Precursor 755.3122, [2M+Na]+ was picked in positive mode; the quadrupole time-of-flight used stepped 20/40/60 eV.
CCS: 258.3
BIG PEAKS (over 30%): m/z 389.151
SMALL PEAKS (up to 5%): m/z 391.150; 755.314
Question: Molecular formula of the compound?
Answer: C18H26N2O4S
Question: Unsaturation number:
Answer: 7
